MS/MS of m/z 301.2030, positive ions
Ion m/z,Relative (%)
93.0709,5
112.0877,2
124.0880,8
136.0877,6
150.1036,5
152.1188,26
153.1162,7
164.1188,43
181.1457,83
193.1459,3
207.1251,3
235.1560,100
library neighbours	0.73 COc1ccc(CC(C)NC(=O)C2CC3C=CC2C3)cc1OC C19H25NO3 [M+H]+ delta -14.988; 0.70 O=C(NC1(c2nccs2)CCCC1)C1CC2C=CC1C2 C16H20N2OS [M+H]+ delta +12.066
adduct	[M+H]+
formula	C17H24N4O
fragments	235.1560 C12H19N4O+; 181.1457 C9H17N4+; 164.1188 C9H14N3+; 152.1188 C8H14N3+; 150.1036 C8H12N3+; 136.0877 C7H10N3+; 124.0880 C6H10N3+; 93.0709 C7H9+
smiles	c1nnc(C2CCCN(C(=O)C3CC4C=CC3C4)C2)n1CC
instrument	Bruker timsTOF Pro 2
collision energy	40 eV
ccs	171.4
